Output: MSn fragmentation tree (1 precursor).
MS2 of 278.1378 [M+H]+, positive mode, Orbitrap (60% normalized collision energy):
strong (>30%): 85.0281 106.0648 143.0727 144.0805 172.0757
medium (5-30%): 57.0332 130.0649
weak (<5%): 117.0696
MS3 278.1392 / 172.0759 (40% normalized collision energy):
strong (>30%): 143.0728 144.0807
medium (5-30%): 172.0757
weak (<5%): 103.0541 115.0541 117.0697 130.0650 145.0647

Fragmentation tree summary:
C15H20NO4+, minus C4H10O3 gives C11H10NO+
Formula	C15H19NO4
Smiles	CCOC1CC1C(=O)Nc1ccc(CCC(=O)O)cc1
